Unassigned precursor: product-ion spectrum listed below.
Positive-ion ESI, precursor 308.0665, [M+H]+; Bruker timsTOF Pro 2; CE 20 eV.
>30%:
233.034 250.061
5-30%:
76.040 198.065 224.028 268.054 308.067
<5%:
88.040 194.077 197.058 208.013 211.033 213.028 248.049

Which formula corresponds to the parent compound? C13H13ClF3NO2
Identify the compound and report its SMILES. O=C(CO)NCC1(c2cc(C(F)(F)F)ccc2Cl)CC1
